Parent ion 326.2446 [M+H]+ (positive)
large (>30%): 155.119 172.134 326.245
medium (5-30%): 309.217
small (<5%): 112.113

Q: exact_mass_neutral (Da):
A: 325.2365
Q: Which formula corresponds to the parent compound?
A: C17H31N3O3
Q: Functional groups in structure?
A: primary amine, urea, morpholine
Q: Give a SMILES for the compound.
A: CC1CN(C(=O)NC2CCCCC2CN)CC2(CCOCC2)O1
Q: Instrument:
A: Bruker timsTOF Pro 2
Q: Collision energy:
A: 20 eV
Q: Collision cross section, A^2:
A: 186.3
